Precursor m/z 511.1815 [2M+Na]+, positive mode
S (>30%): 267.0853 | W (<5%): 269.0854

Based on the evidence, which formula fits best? C12H12N4O2. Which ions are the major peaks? 267.0853 C12H12N4NaO2+. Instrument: Bruker timsTOF Pro 2. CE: 40 eV. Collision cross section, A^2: 209.6.
